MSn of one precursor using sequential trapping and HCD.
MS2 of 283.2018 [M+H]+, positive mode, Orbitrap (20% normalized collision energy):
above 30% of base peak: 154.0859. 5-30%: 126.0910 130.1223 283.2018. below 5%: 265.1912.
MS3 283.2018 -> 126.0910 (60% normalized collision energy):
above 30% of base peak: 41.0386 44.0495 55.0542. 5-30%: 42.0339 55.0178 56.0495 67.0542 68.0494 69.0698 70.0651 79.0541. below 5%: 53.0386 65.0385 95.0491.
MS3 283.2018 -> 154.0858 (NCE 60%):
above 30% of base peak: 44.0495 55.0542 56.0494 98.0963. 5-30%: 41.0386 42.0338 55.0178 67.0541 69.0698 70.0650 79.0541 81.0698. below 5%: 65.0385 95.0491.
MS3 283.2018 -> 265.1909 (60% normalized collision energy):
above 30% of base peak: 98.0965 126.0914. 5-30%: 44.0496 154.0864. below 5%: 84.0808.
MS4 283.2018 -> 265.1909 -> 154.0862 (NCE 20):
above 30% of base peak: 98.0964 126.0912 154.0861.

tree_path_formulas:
C15H27N2O3+ -(C8H15NO2)-> C7H12NO+
C15H27N2O3+ -(C7H15NO)-> C8H12NO2+
C15H27N2O3+ -(H2O)-> C15H25N2O2+ -(C7H13N)-> C8H12NO2+
- Identify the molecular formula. C15H26N2O3
- Best-matching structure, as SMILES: O=C1CCCCCN1CC(=O)N1CCCCC1CCO
